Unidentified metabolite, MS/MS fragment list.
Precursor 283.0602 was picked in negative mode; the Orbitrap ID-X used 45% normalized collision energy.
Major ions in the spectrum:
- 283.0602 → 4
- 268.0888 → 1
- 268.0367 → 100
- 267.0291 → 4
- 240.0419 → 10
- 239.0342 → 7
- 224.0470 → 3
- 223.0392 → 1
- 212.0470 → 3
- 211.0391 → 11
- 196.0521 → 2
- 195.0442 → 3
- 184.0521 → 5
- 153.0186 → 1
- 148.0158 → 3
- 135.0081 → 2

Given [M-H]-, one obtains M = 283.0602 + 1.0073 = 284.0675 Da.
Of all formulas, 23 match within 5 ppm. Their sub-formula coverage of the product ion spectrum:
C14H14F2O2S -2.7 ppm, 98%
C8H13F5O5 -3.0 ppm, 89%
C16H12O5 -3.5 ppm, 99%
C7H14FN4O5P -3.9 ppm, 98%
C8H14ClFN4O4 -4.5 ppm, 89%
The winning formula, C16H12O5, shows a -3.5 ppm deviation and RDBE 11.
Fragment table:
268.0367 C15H8O5-, loss of a methyl radical (CH3)
267.0291 C15H7O5-, loss of CH4
240.0419 C14H8O4-, loss of C2H3O
239.0342 C14H7O4-, loss of C2H4O
224.0470 C14H8O3-, loss of C2H3O2
Matched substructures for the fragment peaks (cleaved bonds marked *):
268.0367 *Oc1cc(-c2coc3cc(O)ccc3c2=O)ccc1O
267.0291 *Oc1cc(-c2coc3cc(O)ccc3c2=O)ccc1O
So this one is 3'-Methoxydaidzein, C16H12O5, with SMILES COc1cc(-c2coc3cc(O)ccc3c2=O)ccc1O.
Q: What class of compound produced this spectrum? Phenylpropanoids and polyketides / Isoflavonoids
What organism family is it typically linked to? Fabaceae
